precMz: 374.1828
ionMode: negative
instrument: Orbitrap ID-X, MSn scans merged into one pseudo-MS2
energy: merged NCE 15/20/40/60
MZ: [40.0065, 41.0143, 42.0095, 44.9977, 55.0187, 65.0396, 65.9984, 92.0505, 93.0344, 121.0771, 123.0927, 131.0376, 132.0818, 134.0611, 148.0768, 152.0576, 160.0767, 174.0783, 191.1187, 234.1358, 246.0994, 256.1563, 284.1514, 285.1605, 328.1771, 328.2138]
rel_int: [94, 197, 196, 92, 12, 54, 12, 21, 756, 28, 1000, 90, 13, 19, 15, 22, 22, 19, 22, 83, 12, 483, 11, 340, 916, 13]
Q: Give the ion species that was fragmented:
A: [M+HCOO]-
Q: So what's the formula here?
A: C17H23N5O2
Q: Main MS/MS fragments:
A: 328.1771 C17H22N5O2-; 256.1563 C14H18N5-; 234.1358 C11H16N5O-; 131.0376 C8H5NO-; 93.0344 C6H5O-
Q: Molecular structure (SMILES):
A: CC(Oc1ccccc1)C(=O)NCc1nnnn1C1CCCCC1
